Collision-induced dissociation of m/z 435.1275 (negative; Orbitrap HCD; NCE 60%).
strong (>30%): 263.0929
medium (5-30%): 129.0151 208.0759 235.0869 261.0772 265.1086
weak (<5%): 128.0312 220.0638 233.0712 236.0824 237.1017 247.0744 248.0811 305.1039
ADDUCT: [M-H]-
NEUTRAL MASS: 436.1347
PRECURSOR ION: C23H17F2N4O3-
FORMULA: C23H18F2N4O3
SMILES: O=C(COc1ccc(F)c(F)c1)N1CCc2c(nc3cc(-c4ccccc4)[nH]n3c2=O)C1
